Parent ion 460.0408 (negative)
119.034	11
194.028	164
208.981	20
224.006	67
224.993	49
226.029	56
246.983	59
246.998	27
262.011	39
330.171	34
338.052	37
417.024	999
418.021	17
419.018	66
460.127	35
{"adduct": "[M-H]-", "formula": "C18H16ClN7O2S2", "fragments": "224.006 C9H7ClN3S-", "rdbe": "14", "groups": "sulfone; thioether; benzene ring; aryl chloride", "smiles": "Cn1c(SCc2nnnn2-c2ccc(S(C)(=O)=O)cc2)nnc1-c1ccccc1Cl", "instrument": "Bruker timsTOF Pro 2", "collision_energy": "stepped 20/40/60 eV", "ccs": "201.8"}
